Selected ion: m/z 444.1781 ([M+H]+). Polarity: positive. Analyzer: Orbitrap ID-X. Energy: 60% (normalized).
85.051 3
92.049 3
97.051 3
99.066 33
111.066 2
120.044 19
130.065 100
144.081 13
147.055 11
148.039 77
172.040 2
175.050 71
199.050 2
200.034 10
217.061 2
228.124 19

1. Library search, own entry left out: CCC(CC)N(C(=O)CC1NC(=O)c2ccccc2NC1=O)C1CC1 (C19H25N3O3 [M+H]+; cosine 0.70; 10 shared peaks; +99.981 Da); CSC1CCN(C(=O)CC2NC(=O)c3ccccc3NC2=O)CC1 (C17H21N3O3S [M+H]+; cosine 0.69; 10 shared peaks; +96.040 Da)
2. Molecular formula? C23H21N7O3
3. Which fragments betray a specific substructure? 130.065 = indolylmethyl (quinolinium)
4. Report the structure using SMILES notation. O=C(CC1NC(=O)c2ccccc2NC1=O)Nc1n[nH]c(CCc2c[nH]c3ccccc23)n1
